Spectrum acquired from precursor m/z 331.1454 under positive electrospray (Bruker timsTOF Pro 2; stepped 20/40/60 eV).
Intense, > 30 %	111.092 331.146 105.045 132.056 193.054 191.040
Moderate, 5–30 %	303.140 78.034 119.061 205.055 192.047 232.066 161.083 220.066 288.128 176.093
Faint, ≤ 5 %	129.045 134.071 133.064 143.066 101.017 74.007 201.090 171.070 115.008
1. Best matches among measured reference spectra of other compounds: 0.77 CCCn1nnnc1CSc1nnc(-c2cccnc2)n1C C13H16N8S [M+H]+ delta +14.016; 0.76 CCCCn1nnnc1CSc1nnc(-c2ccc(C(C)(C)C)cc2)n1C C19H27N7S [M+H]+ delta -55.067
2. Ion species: [M+H]+
3. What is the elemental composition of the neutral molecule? C14H18N8S
4. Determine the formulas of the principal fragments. 205.055 C9H9N4S+, 193.054 C8H9N4S+, 192.047 C8H8N4S+, 191.040 C8H7N4S+, 161.083 C8H9N4+, 78.034 C5H4N+
5. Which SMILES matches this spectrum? CCCCn1nnnc1CSc1nnc(-c2cccnc2)n1C
